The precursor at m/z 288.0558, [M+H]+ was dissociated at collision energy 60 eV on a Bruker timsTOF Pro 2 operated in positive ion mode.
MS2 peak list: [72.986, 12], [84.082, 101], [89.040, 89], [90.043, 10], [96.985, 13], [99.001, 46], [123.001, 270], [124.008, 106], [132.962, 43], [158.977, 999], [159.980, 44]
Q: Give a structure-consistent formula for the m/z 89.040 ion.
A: C7H5+
Q: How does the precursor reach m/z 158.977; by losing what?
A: C6H11NO2
Q: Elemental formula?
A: C13H15Cl2NO2
Q: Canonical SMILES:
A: C1CC(O)CN(C(=O)Cc2ccc(Cl)cc2Cl)C1
